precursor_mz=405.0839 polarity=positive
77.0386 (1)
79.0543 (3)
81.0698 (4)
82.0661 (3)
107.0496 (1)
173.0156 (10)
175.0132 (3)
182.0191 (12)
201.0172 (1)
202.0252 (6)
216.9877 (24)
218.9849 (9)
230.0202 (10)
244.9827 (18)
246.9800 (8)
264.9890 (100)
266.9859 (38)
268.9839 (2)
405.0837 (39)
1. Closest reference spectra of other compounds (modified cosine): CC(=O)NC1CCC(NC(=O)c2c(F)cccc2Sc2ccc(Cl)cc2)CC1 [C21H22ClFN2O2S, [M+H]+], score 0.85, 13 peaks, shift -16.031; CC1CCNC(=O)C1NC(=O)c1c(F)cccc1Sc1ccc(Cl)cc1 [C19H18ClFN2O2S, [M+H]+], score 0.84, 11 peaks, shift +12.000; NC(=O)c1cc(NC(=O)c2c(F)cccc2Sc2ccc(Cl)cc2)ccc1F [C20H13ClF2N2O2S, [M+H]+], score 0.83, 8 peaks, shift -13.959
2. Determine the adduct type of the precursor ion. [M+H]+
3. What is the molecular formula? C20H18ClFN2O2S
4. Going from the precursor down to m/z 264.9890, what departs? C7H12N2O
5. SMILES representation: O=C1CC2(CN1)CC(NC(=O)c1c(F)cccc1Sc1ccc(Cl)cc1)C2
6. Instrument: Bruker timsTOF Pro 2
7. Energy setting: 20/40/60 eV combined
8. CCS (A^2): 192.9
